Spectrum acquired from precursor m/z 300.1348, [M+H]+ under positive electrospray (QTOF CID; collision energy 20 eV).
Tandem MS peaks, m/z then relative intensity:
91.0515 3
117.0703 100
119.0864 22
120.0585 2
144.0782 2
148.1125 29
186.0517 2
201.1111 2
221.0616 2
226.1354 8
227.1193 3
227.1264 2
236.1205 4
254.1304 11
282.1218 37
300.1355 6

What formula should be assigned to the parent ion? C16H18N3O3+. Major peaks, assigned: 148.1125 C10H14N+, 119.0864 C9H11+, 117.0703 C9H9+. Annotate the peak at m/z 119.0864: C9H11+. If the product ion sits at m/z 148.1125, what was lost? C6H4N2O3. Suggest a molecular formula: C16H17N3O3. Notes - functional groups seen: carboxylic acid, amide, benzene ring. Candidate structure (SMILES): Cc1ccc(C)c(CN(C)C(=O)c2cnc(C(=O)O)cn2)c1.
